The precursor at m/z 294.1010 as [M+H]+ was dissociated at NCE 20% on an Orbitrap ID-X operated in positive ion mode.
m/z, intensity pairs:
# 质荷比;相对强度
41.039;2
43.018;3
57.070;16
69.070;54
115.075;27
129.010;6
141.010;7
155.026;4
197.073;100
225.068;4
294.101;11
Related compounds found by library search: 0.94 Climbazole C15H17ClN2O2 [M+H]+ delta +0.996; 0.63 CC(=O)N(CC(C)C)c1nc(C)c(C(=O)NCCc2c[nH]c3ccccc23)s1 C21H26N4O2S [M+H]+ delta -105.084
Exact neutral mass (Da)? 293.0931
Which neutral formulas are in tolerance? C9H19ClF3N3S (-1.0 ppm), C14H16ClN3O2 (+2.1 ppm), C12H21ClNO3P (-3.5 ppm); 17 CHNOPSFCl formulas within 5 ppm
Formula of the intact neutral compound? C14H16ClN3O2
Note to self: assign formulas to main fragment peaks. 225.068 C12H14ClO2+, 197.073 C11H14ClO+, 141.010 C7H6ClO+, 129.010 C6H6ClO+, 115.075 C6H11O2+, 69.070 C5H9+, 57.070 C4H9+
Diagnostic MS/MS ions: 57.070 = butyl cation
Assigned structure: CC(C)(C)C(=O)C(Oc1ccc(Cl)cc1)n1cncn1
Give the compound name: triadimefon
